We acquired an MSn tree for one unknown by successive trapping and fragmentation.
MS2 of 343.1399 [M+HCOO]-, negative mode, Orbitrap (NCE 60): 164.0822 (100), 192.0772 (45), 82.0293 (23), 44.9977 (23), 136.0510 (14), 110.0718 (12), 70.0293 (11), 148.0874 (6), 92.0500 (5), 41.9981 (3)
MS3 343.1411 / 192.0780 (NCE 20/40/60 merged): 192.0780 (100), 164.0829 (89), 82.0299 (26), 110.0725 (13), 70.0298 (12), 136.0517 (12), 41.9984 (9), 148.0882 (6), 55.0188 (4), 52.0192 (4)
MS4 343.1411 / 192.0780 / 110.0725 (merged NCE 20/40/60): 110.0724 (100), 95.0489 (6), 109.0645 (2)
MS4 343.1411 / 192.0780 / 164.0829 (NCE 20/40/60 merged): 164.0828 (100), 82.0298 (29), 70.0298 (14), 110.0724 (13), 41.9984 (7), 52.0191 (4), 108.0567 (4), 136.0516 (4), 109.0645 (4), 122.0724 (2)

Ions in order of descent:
C17H19N4O4-, minus C8H9NO2 gives C9H10N3O2-, minus C4H2O2 gives C5H8N3-
C17H19N4O4-, minus C8H9NO2 gives C9H10N3O2-, minus CO gives C8H10N3O-
Question: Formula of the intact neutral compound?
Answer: C16H18N4O2
Question: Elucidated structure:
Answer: Cc1n[nH]c(C)c1NC(=O)C1CC(=O)N(c2ccccc2)C1
Question: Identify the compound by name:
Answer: N-(3,5-dimethyl-1H-pyrazol-4-yl)-5-oxo-1-phenylpyrrolidine-3-carboxamide
